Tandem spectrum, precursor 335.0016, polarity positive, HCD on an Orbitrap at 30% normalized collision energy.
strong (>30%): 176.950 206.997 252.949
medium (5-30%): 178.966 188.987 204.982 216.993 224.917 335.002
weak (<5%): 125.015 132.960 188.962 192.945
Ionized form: [M+H]+
What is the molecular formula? C12H12Cl2N2O3S
Please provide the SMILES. O(CC)c1cc(Cl)c(S(=O)(=O)n2ccnc2C)cc1Cl
